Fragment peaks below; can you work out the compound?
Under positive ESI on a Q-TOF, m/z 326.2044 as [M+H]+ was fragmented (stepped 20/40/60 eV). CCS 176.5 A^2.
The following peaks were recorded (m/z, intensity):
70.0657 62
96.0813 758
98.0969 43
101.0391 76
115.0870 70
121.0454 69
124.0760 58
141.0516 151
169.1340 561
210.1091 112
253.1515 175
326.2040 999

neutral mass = 325.1966
precursor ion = C17H26F2N3O+
fragments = 253.1515 C14H19F2N2+; 169.1340 C9H17N2O+; 96.0813 C6H10N+
formula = C17H25F2N3O
rdbe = 6
groups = amide, secondary amine, tertiary amine, benzene ring, piperidine, aryl fluoride
name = 2-(4-{[1-(3,5-difluorophenyl)ethyl]amino}piperidin-1-yl)-N,N-dimethylacetamide
smiles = C1CC(NC(C)c2cc(F)cc(F)c2)CCN1CC(=O)N(C)C
